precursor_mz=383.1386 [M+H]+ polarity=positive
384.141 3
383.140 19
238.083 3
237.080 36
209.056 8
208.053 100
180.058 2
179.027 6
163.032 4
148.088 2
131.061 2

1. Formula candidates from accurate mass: C19H19ClN6O (+1.1 ppm), C21H25ClF2S (-5.3 ppm), C9H22F3N6O5P (-7.4 ppm), C11H19F5N4O5 (+9.8 ppm); 134 CHNOPSFCl formulas within 10 ppm
2. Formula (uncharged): C19H19ClN6O
3. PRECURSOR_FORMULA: C19H20ClN6O+
4. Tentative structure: O=C(NCc1nnnn1-c1ccccc1)C1CNCC1c1ccc(Cl)cc1
5. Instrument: Bruker timsTOF Pro 2
6. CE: 20 eV
7. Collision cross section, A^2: 196.8
